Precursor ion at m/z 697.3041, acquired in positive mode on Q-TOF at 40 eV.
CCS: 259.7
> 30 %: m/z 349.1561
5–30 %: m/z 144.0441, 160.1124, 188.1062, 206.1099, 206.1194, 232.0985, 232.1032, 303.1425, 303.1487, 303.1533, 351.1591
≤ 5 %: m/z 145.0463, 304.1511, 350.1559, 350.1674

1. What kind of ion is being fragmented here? [2M+H]+
2. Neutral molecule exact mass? 348.1474
3. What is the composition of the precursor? C42H41N4O6+
4. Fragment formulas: 349.1561 C21H21N2O3+, 206.1194 C12H16NO2+, 160.1124 C11H14N+
5. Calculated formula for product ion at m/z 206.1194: C12H16NO2+
6. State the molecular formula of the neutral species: C21H20N2O3
7. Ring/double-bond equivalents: 13
8. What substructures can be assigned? carboxylic acid; amide; benzene ring; indole; piperidine
9. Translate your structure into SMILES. O=C(c1cc2ccccc2[nH]1)N1CCC(C(=O)O)(c2ccccc2)CC1
10. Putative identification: 1-(1H-indole-2-carbonyl)-4-phenylpiperidine-4-carboxylic acid
